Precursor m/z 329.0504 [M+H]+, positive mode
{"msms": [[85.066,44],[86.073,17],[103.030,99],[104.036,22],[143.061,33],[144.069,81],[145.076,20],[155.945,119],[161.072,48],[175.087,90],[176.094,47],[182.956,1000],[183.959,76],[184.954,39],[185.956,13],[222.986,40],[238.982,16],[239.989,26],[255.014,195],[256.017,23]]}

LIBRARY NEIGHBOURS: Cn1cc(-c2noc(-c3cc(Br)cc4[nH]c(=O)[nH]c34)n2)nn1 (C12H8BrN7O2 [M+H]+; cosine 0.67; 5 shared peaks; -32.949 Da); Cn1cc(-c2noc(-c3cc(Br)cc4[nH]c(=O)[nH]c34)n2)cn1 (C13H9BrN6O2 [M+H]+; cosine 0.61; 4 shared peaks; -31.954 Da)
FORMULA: C13H17BrN2O3
SMILES: CCOC(=O)c1nc(N2CC(C)(OC)C2)ccc1Br
INSTRUMENT: Bruker timsTOF Pro 2
COLLISION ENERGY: 40 eV
CCS: 165.6
